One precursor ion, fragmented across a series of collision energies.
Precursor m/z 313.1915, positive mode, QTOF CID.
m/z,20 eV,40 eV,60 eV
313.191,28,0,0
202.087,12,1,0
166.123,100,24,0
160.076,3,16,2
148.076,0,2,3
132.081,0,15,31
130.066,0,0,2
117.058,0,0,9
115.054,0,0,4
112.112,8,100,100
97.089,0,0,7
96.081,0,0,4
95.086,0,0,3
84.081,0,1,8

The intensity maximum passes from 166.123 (C10H16NO+) at low energy to 112.112 (C7H14N+) at high energy.
1. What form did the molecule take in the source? [M+H-H2O]+
2. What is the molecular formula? C19H26N2O3
3. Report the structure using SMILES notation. CC(C)(O)C1CCCN1C(=O)CCN1C(=O)CCc2ccccc21
